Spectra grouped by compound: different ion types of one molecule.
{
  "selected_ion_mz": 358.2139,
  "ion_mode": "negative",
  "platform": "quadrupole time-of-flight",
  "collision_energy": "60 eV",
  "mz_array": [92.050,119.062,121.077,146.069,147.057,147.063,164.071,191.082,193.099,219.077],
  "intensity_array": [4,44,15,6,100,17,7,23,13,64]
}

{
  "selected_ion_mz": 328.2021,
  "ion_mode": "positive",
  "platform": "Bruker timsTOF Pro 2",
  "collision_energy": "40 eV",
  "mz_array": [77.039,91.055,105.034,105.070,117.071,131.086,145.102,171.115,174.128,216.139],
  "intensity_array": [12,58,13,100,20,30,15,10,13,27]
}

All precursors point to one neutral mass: 359.2212 from 358.2139 as [M-H]-, 359.2210 from 328.2021 as [M+H-CH3OH]+.
Suggest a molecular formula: C20H29N3O3. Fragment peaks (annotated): from the [M-H]- precursor, 219.077 C11H11N2O3-; 191.082 C10H11N2O2-; 147.057 C8H7N2O-; 121.077 C7H9N2-; 119.062 C7H7N2-. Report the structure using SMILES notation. COCC(=O)Nc1cccc(CNC(=O)N2CC3CCCCCCC32)c1.
